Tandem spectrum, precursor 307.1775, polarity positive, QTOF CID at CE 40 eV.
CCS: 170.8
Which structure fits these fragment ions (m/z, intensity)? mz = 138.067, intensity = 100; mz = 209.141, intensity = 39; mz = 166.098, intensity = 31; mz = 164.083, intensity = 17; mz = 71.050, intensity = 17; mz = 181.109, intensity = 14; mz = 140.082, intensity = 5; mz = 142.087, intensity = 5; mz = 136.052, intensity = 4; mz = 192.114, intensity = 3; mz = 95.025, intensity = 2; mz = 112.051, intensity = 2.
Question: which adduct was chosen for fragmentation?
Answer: [M+H]+
Question: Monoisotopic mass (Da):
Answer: 306.1692
Question: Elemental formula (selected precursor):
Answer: C15H23N4O3+
Question: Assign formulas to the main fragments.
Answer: 209.141 C10H17N4O+, 181.109 C8H13N4O+, 166.098 C8H12N3O+, 164.083 C8H10N3O+, 142.087 C7H12NO2+, 140.082 C6H10N3O+, 138.067 C6H8N3O+, 71.050 C4H7O+
Question: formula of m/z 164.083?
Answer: C8H10N3O+
Question: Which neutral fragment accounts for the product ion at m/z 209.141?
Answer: C5H6O2
Question: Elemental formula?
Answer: C15H22N4O3
Question: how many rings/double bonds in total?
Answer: 7
Question: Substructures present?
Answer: amide, aniline nitrogen, piperazine, pyrimidine
Question: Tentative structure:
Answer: CCOc1ccnc(N2CCN(C(=O)C3CCCO3)CC2)n1
